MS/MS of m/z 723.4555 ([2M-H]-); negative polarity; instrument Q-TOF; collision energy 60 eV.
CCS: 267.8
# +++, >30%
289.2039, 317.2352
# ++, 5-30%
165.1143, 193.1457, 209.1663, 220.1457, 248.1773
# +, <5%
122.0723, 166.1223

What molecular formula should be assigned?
C19H30N4O3
SMILES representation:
C1CCCCC(C(=O)O)(C(=O)N2CCN(Cc3nccn3CC)CC2)C1
